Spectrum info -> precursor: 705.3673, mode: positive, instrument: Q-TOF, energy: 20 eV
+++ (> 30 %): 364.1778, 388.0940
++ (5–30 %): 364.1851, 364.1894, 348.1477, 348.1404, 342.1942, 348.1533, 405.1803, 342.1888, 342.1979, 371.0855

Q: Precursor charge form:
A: [2M+Na]+
Q: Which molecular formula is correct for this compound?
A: C20H24FN3O
Q: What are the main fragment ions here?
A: 348.1477 C19H20FN3NaO+
Q: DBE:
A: 10
